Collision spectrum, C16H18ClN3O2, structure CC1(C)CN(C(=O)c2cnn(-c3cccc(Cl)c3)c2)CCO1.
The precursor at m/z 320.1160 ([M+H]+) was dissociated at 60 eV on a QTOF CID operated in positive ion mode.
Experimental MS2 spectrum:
mz=205.017; ab=100; ann=C10H6ClN2O+
mz=111.000; ab=94; ann=C6H4Cl+
mz=142.053; ab=81; ann=C9H6N2+
mz=150.011; ab=76
mz=138.011; ab=40
mz=123.000; ab=32
